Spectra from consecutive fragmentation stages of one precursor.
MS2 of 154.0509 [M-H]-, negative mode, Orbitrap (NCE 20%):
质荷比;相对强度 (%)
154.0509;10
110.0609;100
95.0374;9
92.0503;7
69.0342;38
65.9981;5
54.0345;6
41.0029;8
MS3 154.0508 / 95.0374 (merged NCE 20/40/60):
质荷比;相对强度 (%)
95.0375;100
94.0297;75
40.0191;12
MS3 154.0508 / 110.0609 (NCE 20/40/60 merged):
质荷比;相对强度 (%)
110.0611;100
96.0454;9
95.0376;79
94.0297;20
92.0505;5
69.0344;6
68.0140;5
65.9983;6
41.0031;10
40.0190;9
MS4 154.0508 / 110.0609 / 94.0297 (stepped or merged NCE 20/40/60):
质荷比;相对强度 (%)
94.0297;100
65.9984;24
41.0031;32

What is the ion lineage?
C7H8NO3-, minus C2H3O2 gives C5H5NO-
C7H8NO3-, minus CO2 gives C6H8NO-, minus CH4 gives C5H4NO-
1. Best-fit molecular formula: C7H9NO3
2. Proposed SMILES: CCc1onc(C)c1C(=O)O
